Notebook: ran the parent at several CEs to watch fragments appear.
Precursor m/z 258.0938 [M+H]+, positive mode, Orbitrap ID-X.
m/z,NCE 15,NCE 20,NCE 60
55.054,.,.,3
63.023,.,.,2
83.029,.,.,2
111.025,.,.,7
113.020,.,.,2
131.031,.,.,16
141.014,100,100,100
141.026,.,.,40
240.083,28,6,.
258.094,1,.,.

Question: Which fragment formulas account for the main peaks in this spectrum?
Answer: 240.083 C12H12F2NO2+; 141.014 C7H3F2O+
Question: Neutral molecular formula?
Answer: C12H13F2NO3
Question: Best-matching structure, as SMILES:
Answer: O=C(O)CCCCNC(=O)c1cc(F)ccc1F
